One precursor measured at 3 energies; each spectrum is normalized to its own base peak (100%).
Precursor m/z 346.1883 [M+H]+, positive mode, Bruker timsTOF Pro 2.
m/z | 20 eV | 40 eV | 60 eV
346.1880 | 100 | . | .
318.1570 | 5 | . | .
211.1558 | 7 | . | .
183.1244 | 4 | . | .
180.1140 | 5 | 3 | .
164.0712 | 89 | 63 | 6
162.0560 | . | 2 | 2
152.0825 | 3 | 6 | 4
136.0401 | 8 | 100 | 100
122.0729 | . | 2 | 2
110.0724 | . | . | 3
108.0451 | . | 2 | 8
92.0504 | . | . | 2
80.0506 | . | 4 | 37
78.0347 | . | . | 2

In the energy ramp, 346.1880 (C17H24N5O3+) starts as the base peak and 136.0401 (C7H6NO2+) ends as it.
Q: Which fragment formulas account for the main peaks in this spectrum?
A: 164.0712 C9H10NO2+; 136.0401 C7H6NO2+; 80.0506 C5H6N+
Q: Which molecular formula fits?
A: C17H23N5O3
Q: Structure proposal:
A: [nH]1ncnc1C1CCOC1CN(C)C(=O)c1c(C)ccnc1OCC
Q: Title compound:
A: 2-ethoxy-N,4-dimethyl-N-{[(2S,3S)-3-(1H-1,2,4-triazol-5-yl)oxolan-2-yl]methyl}pyridine-3-carboxamide
